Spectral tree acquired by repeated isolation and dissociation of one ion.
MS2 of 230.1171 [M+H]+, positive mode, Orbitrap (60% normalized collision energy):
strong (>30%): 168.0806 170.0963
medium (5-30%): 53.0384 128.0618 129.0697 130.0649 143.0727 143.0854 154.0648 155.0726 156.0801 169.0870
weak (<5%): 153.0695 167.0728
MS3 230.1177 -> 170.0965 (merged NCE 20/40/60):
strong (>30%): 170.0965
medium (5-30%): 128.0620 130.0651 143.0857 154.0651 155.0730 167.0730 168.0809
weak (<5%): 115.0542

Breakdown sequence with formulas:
C14H16NO2+ -(C2H4O2)-> C12H12N+
{"formula": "C14H15NO2", "name": "2-(2,3,4,9-tetrahydro-1H-carbazol-1-yl)acetic acid", "smiles": "O=C(O)CC1CCCc2c1[nH]c1ccccc21"}
